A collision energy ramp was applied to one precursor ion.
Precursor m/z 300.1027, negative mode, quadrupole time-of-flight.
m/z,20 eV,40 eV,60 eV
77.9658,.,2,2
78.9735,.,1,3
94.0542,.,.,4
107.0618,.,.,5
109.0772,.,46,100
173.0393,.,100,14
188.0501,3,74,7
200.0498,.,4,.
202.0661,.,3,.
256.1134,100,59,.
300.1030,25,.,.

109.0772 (C6H9N2-) becomes the base peak at high energy, while 256.1134 (C11H18N3O2S-) holds that role at low energy.
- What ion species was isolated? [M-H]-
- For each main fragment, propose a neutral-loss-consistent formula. 256.1134 C11H18N3O2S-, 188.0501 C6H10N3O2S-, 173.0393 C6H9N2O2S-, 109.0772 C6H9N2-
- Based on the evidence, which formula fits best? C12H19N3O4S
- Assigned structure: O=S(=O)(c1c(C)nn(C)c1C)N1CC(C)C(C(=O)O)C1
